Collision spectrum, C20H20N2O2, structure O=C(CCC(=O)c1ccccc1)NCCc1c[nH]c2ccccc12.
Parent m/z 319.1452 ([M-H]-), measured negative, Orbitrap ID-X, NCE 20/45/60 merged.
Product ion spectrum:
319.1451[100] 241.0982[3] 176.0709[5] 159.0920[7] 159.0445[4] 158.0602[51] 133.0651[19] 131.0493[3] 98.0241[32] 55.0184[5] 52.0187[3] 41.9980[14]
